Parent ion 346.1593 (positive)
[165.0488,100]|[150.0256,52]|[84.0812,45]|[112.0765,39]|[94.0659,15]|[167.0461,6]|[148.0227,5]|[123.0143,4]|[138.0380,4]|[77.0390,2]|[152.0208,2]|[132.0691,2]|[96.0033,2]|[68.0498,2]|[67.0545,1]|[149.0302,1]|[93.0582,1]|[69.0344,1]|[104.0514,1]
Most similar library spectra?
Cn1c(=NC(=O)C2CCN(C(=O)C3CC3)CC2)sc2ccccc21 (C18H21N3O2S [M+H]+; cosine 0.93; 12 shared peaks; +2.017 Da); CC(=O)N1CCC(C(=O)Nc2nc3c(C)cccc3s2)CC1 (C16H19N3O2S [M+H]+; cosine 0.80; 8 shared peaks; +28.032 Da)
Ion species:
[M+H]+
What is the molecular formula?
C18H23N3O2S
Note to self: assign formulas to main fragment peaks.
165.0488 C8H9N2S+, 150.0256 C7H6N2S+, 112.0765 C6H10NO+, 94.0659 C6H8N+, 84.0812 C5H10N+
Indicative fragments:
84.0812 = tetrahydropyridinium (piperidine type), 77.0390 = phenyl
Which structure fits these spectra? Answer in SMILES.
CCCC(=O)N1CCC(C(=O)N=c2sc3ccccc3n2C)CC1
Instrument:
Bruker timsTOF Pro 2
Which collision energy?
60 eV
Collision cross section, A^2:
173.9
